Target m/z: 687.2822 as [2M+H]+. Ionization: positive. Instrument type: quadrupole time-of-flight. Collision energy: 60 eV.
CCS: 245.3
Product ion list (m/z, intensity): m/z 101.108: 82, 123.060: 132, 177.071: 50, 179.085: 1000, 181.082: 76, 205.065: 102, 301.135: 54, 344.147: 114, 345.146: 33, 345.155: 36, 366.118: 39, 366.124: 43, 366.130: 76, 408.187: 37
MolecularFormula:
C15H22FN3O3S
Structure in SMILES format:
c1(CNC(=O)N2CCCN(S(C)(=O)=O)CC2)ccc(C)c(F)c1
Identity:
N-[(3-fluoro-4-methylphenyl)methyl]-4-methanesulfonyl-1,4-diazepane-1-carboxamide
